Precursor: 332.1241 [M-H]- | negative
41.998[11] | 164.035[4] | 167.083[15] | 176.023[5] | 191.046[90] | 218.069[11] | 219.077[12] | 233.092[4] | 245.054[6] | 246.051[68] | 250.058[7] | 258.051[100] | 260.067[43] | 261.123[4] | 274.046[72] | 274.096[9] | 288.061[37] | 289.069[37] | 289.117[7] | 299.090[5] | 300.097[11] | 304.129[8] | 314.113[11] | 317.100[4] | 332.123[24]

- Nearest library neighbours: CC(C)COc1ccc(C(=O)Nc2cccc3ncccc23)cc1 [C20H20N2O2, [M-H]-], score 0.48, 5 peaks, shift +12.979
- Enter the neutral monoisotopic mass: 333.1325
- Assigned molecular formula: C16H19N3O5
- Anyone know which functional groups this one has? lactam; alcohol; methoxy; pyrimidine
- SMILES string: COC1=Cc2c(nc3n(c2=O)C(C)C(=O)NC3(O)C(C)C)OC=C1
- Instrument: Orbitrap ID-X
- Which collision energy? 20% (normalized)
